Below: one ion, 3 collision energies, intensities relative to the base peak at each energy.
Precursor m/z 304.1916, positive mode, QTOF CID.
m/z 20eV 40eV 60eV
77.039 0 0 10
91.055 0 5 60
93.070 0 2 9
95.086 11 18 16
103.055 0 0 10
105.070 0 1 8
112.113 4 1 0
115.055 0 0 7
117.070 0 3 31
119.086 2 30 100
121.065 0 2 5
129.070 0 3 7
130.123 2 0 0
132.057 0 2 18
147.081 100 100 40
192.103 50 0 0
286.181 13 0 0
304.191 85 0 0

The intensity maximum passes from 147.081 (C10H11O+) at low energy to 119.086 (C9H11+) at high energy.
adduct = [M+H]+
fragments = 286.181 C18H24NO2+; 192.103 C11H14NO2+; 147.081 C10H11O+; 132.057 C9H8O+; 119.086 C9H11+; 117.070 C9H9+; 103.055 C8H7+; 95.086 C7H11+
formula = C18H25NO3
smiles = Cc1ccc2c(c1)CCC(C(=O)NC1CCCC(CO)C1)O2
